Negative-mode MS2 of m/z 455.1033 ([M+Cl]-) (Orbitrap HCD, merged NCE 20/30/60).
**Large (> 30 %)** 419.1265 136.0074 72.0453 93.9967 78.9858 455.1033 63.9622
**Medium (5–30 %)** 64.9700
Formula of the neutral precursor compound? C18H23F3N2O4S
Identify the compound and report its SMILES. c1cc(CCC(=O)N2CCC(S(=O)(=O)CC(=O)NC)CC2)ccc1C(F)(F)F
